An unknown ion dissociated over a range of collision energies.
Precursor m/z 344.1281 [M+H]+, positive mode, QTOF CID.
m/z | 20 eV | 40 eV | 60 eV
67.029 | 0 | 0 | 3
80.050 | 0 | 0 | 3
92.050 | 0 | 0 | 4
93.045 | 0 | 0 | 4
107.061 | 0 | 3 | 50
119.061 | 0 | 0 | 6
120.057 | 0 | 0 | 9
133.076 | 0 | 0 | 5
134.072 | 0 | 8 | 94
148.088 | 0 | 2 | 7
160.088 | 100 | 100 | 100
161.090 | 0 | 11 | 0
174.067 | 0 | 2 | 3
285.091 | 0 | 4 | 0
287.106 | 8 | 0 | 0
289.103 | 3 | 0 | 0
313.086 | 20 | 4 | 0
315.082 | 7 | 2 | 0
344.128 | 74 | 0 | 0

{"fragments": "313.086 C16H14ClN4O+; 160.088 C9H10N3+; 134.072 C7H8N3+", "formula": "C17H18ClN5O", "smiles": "CNC(=O)c1cc(Cl)ccc1NCc1cn2c(C)cc(C)nc2n1"}
